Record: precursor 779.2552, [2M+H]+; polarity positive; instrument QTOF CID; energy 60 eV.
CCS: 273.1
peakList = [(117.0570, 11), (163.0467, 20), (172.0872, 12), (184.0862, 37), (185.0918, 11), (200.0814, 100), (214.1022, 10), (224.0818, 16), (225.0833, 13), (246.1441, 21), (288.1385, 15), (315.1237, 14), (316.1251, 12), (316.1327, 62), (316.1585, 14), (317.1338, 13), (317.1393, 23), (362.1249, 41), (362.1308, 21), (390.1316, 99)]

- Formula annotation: C19H15N7O3
- Molecule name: N-[5-(1H-imidazol-2-yl)-2-methylphenyl]-1-(3-nitrophenyl)-1H-1,2,3-triazole-4-carboxamide
- Structure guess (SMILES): Cc1ccc(-c2ncc[nH]2)cc1NC(=O)c1cn(-c2cccc([N+](=O)[O-])c2)nn1
